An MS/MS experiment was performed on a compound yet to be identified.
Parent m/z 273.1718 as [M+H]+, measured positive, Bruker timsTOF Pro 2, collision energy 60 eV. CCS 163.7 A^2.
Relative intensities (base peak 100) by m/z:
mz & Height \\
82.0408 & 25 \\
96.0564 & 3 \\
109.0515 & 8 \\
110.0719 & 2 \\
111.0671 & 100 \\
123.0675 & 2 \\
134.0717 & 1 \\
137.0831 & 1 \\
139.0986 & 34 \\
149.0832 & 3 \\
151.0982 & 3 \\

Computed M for [M+H]+: 273.1718 - 1.0073 = 272.1645
Formula: C15H20N4O, +3.0 ppm, RDBE 8 (one of 11 candidates at 10 ppm).
Reading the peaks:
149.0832 C7H9N4+, loss of C8H12O
139.0986 C6H11N4+, loss of C9H10O
111.0671 C4H7N4+, loss of C11H14O
109.0515 C4H5N4+, loss of C11H16O
96.0564 C4H6N3+, loss of C11H15NO
82.0408 C3H4N3+, loss of C12H17NO
All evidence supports C15H20N4O with the connectivity CCn1c(C)nnc1N1CCC(Oc2ccccc2)C1.
